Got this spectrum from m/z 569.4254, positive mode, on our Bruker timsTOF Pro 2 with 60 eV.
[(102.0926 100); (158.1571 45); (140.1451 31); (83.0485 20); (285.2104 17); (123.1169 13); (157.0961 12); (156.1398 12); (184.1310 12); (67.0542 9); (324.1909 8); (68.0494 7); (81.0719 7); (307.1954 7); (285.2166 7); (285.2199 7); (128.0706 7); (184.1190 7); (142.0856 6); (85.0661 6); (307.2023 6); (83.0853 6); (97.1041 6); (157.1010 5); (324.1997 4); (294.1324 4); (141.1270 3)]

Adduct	[2M+H]+
Formula	C15H28N2O3
Fragments	157.0961 C7H13N2O2+; 140.1451 C9H18N+; 123.1169 C9H15+; 102.0926 C5H12NO+; 83.0485 C5H7O+
Smiles	CC(C)(C)C1OCCC1CNC(=O)NCC1CCOC1
